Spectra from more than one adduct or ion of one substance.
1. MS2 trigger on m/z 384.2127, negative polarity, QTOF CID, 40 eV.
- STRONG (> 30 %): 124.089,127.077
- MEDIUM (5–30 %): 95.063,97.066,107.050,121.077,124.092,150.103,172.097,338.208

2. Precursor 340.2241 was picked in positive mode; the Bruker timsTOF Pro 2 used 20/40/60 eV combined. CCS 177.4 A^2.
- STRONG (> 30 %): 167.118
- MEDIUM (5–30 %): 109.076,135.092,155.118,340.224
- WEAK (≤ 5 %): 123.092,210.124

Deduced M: 339.2145 from 384.2127 as [M+HCOO]-; 339.2168 from 340.2241 as [M+H]+.
Molecular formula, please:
C17H29N3O4
MS2 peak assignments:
from the [M+H]+ precursor, 167.118 C9H15N2O+, 155.118 C8H15N2O+, 135.092 C8H11N2+, 123.092 C7H11N2+, 109.076 C6H9N2+
Suggested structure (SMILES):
COCCn1nc(C)c(CNC(=O)C(C)(O)C2CCOCC2)c1C
